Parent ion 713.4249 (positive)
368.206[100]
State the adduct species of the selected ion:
[2M+Na]+
What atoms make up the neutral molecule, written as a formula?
C18H27N5O2
Which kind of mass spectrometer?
Bruker timsTOF Pro 2
Which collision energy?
40 eV
Collision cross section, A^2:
292.1
